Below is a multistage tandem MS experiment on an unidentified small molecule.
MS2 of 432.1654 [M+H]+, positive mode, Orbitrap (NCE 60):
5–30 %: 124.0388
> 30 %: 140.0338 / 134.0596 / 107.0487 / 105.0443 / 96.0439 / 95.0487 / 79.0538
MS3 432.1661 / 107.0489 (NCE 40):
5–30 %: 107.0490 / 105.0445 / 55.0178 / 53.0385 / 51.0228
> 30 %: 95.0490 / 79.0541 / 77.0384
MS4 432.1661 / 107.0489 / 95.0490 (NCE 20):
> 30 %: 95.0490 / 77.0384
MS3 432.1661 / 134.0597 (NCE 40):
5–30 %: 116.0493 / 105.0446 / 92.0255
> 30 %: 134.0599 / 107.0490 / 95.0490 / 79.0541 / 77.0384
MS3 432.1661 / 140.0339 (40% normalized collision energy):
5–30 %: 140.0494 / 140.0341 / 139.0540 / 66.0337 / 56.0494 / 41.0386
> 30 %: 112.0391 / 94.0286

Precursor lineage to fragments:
C23H22N5O4+, minus C16H15N5O3 gives C7H7O+, minus C gives C6H7O+
C23H22N5O4+, minus C15H14N4O3 gives C8H8NO+
{"formula": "C23H21N5O4", "smiles": "COc1ccccc1C=NNC(=O)c1cccc(C(=O)NN=Cc2ccccc2OC)n1"}
